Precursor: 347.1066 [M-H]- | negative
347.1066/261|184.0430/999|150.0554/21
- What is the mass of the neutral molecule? 348.1144
- Anyone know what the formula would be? C17H20N2O4S
- Annotated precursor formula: C17H19N2O4S-
- Any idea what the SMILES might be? c1(C)ccc(C)cc1S(=O)(=O)NCC(Cc1ccccn1)C(=O)O
- Which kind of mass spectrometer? Orbitrap ID-X
- Which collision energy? 20% (normalized)
